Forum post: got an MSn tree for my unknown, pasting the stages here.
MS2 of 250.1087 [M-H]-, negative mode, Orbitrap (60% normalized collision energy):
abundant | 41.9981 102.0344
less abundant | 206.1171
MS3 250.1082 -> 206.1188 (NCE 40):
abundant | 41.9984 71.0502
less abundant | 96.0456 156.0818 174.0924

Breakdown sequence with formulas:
C13H16NO4- -(CO2)-> C12H16NO2-
Which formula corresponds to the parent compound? C13H17NO4. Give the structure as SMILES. COCC(C)(C)NC(=O)c1ccc(C(=O)O)cc1.
